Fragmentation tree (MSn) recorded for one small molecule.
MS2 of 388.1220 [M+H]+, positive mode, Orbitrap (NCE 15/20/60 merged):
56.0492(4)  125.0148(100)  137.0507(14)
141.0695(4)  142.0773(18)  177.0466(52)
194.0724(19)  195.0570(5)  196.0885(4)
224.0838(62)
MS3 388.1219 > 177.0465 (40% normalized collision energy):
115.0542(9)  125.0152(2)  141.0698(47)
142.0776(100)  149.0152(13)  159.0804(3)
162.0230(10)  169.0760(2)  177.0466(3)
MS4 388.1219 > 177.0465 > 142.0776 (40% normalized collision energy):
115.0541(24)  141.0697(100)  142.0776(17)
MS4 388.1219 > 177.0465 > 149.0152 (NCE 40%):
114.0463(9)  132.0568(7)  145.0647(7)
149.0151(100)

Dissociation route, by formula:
C20H20ClFN3O2+ -(C9H10FN3O2)-> C11H10Cl+ -(Cl)-> C11H10+
C20H20ClFN3O2+ -(C9H10FN3O2)-> C11H10Cl+ -(C2H4)-> C9H6Cl+
FORMULA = C20H19ClFN3O2
SMILES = C1OCCC1(Cc1ccc(Cl)cc1)NCc1nc(-c2ccc(F)cc2)no1
